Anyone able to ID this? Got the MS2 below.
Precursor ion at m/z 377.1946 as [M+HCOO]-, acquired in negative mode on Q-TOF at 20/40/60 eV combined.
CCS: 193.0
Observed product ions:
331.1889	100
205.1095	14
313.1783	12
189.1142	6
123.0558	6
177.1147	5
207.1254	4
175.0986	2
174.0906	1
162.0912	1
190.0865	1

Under [M+HCOO]-, neutral M equals 377.1946 - 44.9982 = 332.1964 Da.
Elemental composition C16H24N6O2 (+1.0 ppm, RDBE 8), picked from 26 formulas within 10 ppm.
Explained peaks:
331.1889 C16H23N6O2-, loss of formic acid from the adduct (CH2O2)
313.1783 C16H21N6O-, loss of CH4O3
205.1095 C10H13N4O-, loss of C7H12N2O3
189.1142 C10H13N4-, loss of C7H12N2O4
123.0558 C6H7N2O-, loss of C11H18N4O3
Solution: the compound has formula C16H24N6O2 and SMILES CN(C)c1nnc(C2CC(O)C(CNC(=O)c3ccn(C)c3)C2)[nH]1.
